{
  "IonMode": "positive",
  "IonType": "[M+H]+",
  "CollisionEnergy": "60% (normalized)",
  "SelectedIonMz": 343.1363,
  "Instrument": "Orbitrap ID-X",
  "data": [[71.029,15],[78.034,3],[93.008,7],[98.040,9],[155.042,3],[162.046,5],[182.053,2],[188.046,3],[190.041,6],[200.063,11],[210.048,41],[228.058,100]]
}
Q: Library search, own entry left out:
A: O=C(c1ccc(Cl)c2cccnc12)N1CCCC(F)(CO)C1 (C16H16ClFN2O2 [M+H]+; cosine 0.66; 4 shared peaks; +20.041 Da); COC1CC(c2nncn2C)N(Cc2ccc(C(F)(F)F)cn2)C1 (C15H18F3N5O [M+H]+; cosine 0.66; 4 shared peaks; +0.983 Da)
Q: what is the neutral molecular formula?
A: C18H16F2N4O
Q: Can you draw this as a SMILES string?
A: Cc1cc(C(F)F)n2ncc(C(=O)N3CCc4ccccc4C3)c2n1
